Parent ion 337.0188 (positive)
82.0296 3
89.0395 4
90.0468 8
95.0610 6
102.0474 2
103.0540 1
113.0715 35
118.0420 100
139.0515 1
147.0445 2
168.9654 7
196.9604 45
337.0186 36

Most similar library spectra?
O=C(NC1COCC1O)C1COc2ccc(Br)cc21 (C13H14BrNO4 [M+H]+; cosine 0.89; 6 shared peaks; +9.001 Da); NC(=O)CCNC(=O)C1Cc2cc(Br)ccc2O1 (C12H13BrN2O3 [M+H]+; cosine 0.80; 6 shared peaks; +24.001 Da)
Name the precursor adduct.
[M+H]+
Determine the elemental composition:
C14H13BrN2O3
Annotate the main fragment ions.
196.9604 C8H6BrO+, 118.0420 C8H6O+, 113.0715 C5H9N2O+
Key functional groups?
amide, alcohol, nitrile, benzene ring, aryl bromide
Proposed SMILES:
N#CCC1(O)CN(C(=O)C2Cc3cc(Br)ccc3O2)C1
Instrument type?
Bruker timsTOF Pro 2
Energy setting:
stepped 20/40/60 eV
CCS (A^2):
170.8
